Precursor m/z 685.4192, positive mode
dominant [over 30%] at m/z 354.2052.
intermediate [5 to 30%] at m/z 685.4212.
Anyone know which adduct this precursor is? [2M+Na]+. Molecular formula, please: C20H29NO3. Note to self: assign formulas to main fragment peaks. 354.2052 C20H29NNaO3+. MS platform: Bruker timsTOF Pro 2. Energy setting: 20 eV. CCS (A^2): 277.2.
